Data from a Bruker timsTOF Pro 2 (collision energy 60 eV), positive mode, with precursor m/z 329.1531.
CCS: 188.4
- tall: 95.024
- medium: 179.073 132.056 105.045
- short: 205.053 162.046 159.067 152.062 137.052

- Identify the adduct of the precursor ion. [M+H]+
- Deduce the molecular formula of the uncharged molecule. C16H17FN6O
- Elucidated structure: CC(C)Cn1cc(C(=O)Nc2ccc(F)c(-c3nc[nH]n3)c2)cn1
